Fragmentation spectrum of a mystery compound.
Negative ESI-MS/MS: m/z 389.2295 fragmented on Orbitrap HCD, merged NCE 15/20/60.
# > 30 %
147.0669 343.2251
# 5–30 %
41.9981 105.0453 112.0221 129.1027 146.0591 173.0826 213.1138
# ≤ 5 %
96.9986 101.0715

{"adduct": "[M+HCOO]-", "neutral_losses": "CH2O2 (formic acid from the adduct) to 343.2251", "formula": "C18H28N6O", "name": "2-(diethylamino)-N-{[3-({6-methyl-5H-pyrrolo[3,2-d]pyrimidin-4-yl}amino)cyclobutyl]methyl}acetamide", "smiles": "CCN(CC)CC(=O)NCC1CC(Nc2ncnc3cc(C)[nH]c23)C1"}
